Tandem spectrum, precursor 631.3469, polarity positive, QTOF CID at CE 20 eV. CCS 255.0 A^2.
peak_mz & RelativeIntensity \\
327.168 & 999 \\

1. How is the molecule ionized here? [2M+Na]+
2. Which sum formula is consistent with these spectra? C17H24N2O3
3. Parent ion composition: C34H48N4NaO6+
4. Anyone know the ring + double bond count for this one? 7
